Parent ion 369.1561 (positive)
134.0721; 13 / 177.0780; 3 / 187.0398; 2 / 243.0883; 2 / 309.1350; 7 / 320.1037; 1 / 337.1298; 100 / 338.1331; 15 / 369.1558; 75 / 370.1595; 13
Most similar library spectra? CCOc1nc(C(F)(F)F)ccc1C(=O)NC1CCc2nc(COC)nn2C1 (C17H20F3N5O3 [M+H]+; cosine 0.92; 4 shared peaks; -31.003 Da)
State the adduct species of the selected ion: [M+H]+
Formula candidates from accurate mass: C19H20N4O4 (+1.0 ppm), C15H27F2N2O2PS (-2.9 ppm), C17H25N2O5P (-3.5 ppm); 86 CHNOPSFCl formulas within 10 ppm
Proposed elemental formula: C19H20N4O4
Detected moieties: amide; methoxy; benzene ring; furan
2D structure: c1cccc(Oc2ccc(C(=O)NC3CCc4nc(COC)nn4C3)o2)c1
Name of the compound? N-[2-(methoxymethyl)-5H,6H,7H,8H-[1,2,4]triazolo[1,5-a]pyridin-6-yl]-5-phenoxyfuran-2-carboxamide
Which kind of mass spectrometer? Bruker timsTOF Pro 2
Collision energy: 20 eV
CCS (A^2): 196.2
